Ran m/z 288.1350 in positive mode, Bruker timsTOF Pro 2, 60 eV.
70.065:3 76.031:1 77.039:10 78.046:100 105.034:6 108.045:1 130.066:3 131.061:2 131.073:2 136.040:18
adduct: [M+H]+
formula: C15H17N3O3
smiles: Cc1cc(C2CCCN2Cc2ccccc2[N+](=O)[O-])no1
